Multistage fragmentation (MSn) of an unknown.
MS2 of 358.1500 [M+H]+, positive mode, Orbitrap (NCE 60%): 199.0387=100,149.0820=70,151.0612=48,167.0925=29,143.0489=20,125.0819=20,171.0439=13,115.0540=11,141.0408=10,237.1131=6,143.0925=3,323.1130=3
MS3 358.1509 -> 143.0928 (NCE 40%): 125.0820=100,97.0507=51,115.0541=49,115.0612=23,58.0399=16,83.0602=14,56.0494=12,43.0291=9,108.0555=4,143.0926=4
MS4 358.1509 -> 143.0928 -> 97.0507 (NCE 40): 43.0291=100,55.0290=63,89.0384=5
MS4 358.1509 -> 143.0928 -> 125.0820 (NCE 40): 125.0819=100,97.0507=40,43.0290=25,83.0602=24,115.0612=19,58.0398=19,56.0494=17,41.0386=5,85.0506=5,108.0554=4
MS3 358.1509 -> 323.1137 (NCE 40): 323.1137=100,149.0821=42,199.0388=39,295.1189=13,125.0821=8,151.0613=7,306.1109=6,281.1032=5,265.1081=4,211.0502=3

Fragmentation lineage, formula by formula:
C17H20N5O4+ -(C12H9NO3)-> C5H11N4O+ -(C2H6O)-> C3H5N4+
C17H20N5O4+ -(C12H9NO3)-> C5H11N4O+ -(H2O)-> C5H9N4+
C17H20N5O4+ -(H5NO)-> C17H15N4O3+
1. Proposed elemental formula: C17H19N5O4
2. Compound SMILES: CC1=C(C(N)=O)C(c2ccc3c(c2)OCO3)n2nc(CCCO)nc2N1
